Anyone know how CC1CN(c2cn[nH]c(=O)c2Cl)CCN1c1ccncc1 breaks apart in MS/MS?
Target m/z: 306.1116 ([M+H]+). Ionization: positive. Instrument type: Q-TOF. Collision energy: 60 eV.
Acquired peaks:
67.0403 76
78.0342 230
79.0420 901
80.0501 332
80.0608 62
93.0575 999
94.0531 386
105.0439 157
106.0674 143
107.0609 649
119.0614 273
121.0768 834
133.0798 80
135.0429 61
140.0273 105
145.0785 71
CCS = 174.0
